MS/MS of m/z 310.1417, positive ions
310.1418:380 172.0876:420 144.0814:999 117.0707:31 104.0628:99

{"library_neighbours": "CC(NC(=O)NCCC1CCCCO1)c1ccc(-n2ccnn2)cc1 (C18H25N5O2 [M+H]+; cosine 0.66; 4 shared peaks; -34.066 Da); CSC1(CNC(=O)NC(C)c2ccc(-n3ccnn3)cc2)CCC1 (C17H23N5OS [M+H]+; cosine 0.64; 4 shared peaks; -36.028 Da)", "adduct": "[M+H]+", "formula": "C15H15N7O", "smiles": "CC(NC(=O)c1nccnc1N)c1ccc(-n2ccnn2)cc1", "instrument": "Bruker timsTOF Pro 2", "collision_energy": "20 eV", "ccs": "184.3"}
